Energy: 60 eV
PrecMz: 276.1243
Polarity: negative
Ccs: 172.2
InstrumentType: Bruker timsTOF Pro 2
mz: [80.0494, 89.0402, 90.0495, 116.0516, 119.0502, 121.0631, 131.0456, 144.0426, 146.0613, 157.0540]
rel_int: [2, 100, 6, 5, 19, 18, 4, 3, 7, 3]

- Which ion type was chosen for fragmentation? [M-H]-
- Deduce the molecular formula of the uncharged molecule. C15H19NO4
- Structure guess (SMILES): COCc1ccc(C(=O)N2CCCC(C(=O)O)C2)cc1
